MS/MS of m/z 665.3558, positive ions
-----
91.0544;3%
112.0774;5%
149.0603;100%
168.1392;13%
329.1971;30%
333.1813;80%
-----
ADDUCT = [2M+H]+
FORMULA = C18H24N2O4
FRAGMENTS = 333.1813 C18H25N2O4+; 149.0603 C9H9O2+; 112.0774 C6H10NO+; 91.0544 C7H7+
SMILES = COc1cccc(C(=O)NC2CCC(=O)NC2C2CCCO2)c1C
INSTRUMENT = Bruker timsTOF Pro 2
COLLISION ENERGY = 20/40/60 eV combined
CCS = 255.9
